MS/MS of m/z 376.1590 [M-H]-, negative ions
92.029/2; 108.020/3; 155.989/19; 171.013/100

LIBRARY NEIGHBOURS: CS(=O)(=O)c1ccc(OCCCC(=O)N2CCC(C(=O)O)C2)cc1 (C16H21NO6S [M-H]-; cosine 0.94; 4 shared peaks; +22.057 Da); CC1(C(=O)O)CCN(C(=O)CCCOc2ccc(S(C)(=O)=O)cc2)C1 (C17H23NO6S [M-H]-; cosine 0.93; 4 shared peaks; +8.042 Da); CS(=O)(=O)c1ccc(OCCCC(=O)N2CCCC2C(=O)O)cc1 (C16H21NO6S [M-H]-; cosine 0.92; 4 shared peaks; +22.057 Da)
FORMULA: C20H27NO4S
FRAGMENTS: 171.013 C7H7O3S-; 155.989 C6H4O3S-
SMILES: c1cc(OC(C)C(=O)NC23CC4CC(CC(C4)C2)C3)ccc1S(C)(=O)=O
INSTRUMENT: Bruker timsTOF Pro 2
COLLISION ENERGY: 40 eV
CCS: 194.2
